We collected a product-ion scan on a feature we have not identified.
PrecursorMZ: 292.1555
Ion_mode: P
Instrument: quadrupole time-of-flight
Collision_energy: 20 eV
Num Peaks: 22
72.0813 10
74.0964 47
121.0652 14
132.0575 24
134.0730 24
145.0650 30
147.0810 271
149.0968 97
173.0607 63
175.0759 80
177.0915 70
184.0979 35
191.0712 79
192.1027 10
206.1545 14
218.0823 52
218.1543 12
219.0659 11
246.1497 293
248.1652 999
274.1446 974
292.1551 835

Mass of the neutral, [M+H]+ basis: 292.1555 - 1.0073 = 291.1482 Da
10 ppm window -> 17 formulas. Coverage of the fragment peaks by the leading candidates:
C9H21N7O2S +1.6 ppm, 81%
C16H21NO4 +4.0 ppm, 100%
C14H23F2NOS +4.7 ppm, 41%
C11H22ClN5O2 +6.9 ppm, 78%
C10H22N5O3P +7.5 ppm, 81%
Fragment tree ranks C16H21NO4 first (+4.0 ppm, RDBE 7).
Fragments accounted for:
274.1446 C16H20NO3+, loss of water (H2O)
248.1652 C15H22NO2+, loss of carbon dioxide (CO2)
246.1497 C15H20NO2+, loss of formic acid (or H2O + CO) (CH2O2)
191.0712 C11H11O3+, loss of C5H11NO
175.0759 C11H11O2+, loss of C5H11NO2
149.0968 C10H13O+, loss of C6H9NO3
147.0810 C10H11O+, loss of C6H11NO3
Proposed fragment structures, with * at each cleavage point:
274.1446 *C(=O)C1CC(=O)N(CCCC)C1c1ccc(OC)cc1
248.1652 *C1CC(=O)N(CCCC)C1c1ccc(OC)cc1
246.1497 *C1CC(=O)N(CCCC)C1c1ccc(OC)cc1
191.0712 *CC(C(=O)O)C(*)c1ccc(OC)cc1
Best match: CCCCN1C(=O)CC(C(=O)O)C1c1ccc(OC)cc1 [C16H21NO4]
